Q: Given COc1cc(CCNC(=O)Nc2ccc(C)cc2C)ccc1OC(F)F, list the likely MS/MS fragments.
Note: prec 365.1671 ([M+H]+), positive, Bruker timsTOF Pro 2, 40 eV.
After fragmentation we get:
HIGH, above 30% of base peak | 151.076,201.073 [C10H11F2O2+]
MID, 5-30% | 103.055 [C8H7+],105.070 [C8H9+],107.073 [C7H9N+],119.049 [C8H7O+],120.081 [C8H10N+],122.097 [C8H12N+],134.097,147.045,161.060,181.066 [C10H10FO2+]
CCS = 183.4
